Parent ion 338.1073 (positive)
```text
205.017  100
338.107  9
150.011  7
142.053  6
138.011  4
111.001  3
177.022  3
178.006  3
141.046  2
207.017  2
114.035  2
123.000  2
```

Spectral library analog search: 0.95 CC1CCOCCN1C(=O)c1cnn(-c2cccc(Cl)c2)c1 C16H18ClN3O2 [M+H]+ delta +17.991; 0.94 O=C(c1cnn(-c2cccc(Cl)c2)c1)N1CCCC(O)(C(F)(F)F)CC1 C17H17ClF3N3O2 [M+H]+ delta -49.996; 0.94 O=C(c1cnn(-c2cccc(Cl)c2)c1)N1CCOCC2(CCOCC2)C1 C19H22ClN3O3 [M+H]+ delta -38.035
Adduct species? [M+H]+
Monoisotopic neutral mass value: 337.0993
Which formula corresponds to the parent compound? C16H17ClFN3O2
Which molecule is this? 4-[1-(2-chlorophenyl)-1H-pyrazole-4-carbonyl]-2-(fluoromethyl)-1,4-oxazepane
Structure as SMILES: C(=O)(c1cnn(-c2ccccc2Cl)c1)N1CCCOC(CF)C1
Which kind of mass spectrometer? Bruker timsTOF Pro 2
CE: stepped 20/40/60 eV
Collision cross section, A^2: 175.8
